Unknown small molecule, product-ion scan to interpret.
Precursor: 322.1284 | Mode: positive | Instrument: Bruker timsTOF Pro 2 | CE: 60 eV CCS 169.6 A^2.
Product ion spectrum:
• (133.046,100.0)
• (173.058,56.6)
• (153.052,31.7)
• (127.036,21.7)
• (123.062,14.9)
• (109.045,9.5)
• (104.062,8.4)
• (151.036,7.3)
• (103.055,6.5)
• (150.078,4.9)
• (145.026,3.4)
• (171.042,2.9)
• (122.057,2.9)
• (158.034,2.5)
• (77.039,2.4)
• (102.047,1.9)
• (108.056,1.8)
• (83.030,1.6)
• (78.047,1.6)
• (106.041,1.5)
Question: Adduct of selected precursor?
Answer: [M+H]+
Question: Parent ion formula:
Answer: C15H15F3N5+
Question: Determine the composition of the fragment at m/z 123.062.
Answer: C8H8F+
Question: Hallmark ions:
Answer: 77.039 = phenyl
Question: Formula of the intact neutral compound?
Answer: C15H14F3N5
Question: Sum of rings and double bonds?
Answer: 10
Question: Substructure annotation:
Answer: aniline nitrogen; benzene ring; imidazole; pyrimidine; trifluoromethyl
Question: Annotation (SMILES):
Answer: Cc1cc(C(F)(F)F)ccc1CNc1ncnc2c1ncn2C
